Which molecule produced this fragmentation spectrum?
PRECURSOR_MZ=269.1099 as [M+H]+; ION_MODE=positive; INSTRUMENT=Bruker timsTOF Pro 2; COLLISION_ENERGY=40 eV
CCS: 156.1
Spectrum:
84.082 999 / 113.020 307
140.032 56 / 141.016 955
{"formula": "C13H14F2N2O2", "smiles": "O=C(NC1CCCCNC1=O)c1cc(F)ccc1F"}
